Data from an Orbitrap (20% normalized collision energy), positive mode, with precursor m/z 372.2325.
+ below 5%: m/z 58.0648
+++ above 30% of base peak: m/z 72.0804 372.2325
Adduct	[M+H]+
Formula	C26H29NO
Rdbe	13
Np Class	Shikimates and Phenylpropanoids; Flavonoids; Chalcones
Groups	tertiary amine, benzene ring
Smiles	c1cccc(C(CC)=C(c2ccccc2)c2ccc(OCCN(C)C)cc2)c1
Name	tamoxifen
